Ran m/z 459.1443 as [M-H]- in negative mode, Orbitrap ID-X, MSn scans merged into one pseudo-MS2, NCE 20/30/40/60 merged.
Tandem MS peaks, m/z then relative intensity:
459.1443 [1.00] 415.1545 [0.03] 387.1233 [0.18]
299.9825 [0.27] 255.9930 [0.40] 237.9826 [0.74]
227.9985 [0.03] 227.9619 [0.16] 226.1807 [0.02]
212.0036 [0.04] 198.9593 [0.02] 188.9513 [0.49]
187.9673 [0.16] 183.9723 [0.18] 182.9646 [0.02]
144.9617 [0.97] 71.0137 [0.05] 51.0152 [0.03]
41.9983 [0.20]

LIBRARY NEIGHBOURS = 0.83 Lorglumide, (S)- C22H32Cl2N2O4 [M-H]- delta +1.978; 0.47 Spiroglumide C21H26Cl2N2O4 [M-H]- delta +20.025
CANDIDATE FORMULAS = C23H28F4OS2 (-0.4 ppm), C21H30Cl2N2O5 (-3.5 ppm), C14H22FN10O5P (+4.2 ppm); 150 CHNOPSFCl formulas within 5 ppm
FORMULA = C21H30Cl2N2O5
FRAGMENTS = 299.9825 C12H8Cl2NO4-; 255.9930 C11H8Cl2NO2-; 237.9826 C11H6Cl2NO-; 144.9617 C6H3Cl2-; 41.9983 CNO-
DIAGNOSTIC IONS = 41.9983 = cyanate
SMILES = CCCCCN(CCCOC)C(=O)C(CCC(=O)O)NC(=O)c1ccc(Cl)c(Cl)c1
NAME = Loxiglumide
